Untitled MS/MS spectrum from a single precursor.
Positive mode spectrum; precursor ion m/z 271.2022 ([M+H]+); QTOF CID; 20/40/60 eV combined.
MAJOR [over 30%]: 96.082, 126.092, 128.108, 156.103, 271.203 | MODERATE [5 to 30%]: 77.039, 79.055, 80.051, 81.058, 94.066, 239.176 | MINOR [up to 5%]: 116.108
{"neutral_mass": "270.1943", "precursor_ion": "C14H27N2O3+", "fragments": "156.103 C8H14NO2+, 128.108 C7H14NO+, 126.092 C7H12NO+, 96.082 C6H10N+, 94.066 C6H8N+, 81.058 C5H7N+, 80.051 C5H6N+, 79.055 C6H7+", "formula": "C14H26N2O3", "rdbe": "3", "groups": "amide; methoxy; secondary amine; morpholine; pyrrolidine", "smiles": "COCCC1(C(=O)N2CCOC(C)(C)C2)CCNC1"}
